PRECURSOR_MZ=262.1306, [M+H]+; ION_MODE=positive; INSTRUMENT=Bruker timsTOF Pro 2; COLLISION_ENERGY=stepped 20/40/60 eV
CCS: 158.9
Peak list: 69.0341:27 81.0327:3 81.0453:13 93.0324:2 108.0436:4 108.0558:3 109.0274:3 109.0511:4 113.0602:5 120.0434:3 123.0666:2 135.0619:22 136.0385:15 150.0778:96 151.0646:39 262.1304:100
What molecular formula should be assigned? C12H15N5O2
Structural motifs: aniline nitrogen
SMILES: CNc1cnc(-c2noc(CC3CCOC3)n2)cn1
Structure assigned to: N-methyl-5-(5-{[(3R)-oxolan-3-yl]methyl}-1,2,4-oxadiazol-3-yl)pyrazin-2-amine
